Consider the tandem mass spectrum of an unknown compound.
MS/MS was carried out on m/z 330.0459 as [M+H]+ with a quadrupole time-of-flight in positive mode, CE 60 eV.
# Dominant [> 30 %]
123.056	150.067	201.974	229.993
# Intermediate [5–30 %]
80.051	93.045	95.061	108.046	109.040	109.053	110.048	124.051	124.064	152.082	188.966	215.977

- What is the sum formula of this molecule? C12H16BrN3O3
- Which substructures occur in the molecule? aniline nitrogen, morpholine, aryl bromide
- Please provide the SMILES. C1COCC12CN(c1cnn(C)c(=O)c1Br)CCO2
- Name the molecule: 4-bromo-5-{2,6-dioxa-9-azaspiro[4.5]decan-9-yl}-2-methyl-2,3-dihydropyridazin-3-one
